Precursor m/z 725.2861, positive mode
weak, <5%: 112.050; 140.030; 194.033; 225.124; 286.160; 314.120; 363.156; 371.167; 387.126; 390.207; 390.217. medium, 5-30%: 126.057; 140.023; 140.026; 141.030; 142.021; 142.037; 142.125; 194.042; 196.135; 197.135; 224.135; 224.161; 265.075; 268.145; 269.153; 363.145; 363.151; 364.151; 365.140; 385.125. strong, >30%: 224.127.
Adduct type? [2M+H]+. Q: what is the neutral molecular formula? C19H23ClN2O3. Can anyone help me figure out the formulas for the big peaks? 196.135 C11H18NO2+, 142.125 C8H16NO+, 126.057 C6H8NO2+. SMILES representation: O=C1CC(C(=O)N2CCOC3CCCCC32)CN1c1ccc(Cl)cc1. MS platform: Bruker timsTOF Pro 2. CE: 60 eV. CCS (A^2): 267.0.
